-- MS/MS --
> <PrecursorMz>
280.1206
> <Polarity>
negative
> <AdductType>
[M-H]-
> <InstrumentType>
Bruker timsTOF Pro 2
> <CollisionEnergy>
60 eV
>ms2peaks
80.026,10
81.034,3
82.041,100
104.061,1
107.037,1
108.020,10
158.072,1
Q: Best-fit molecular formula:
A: C15H15N5O
Q: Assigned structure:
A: N#CC1CN(C(=O)Cc2nc[nH]n2)CC1c1ccccc1
Q: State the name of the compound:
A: (3S,4R)-4-phenyl-1-[2-(1H-1,2,4-triazol-3-yl)acetyl]pyrrolidine-3-carbonitrile
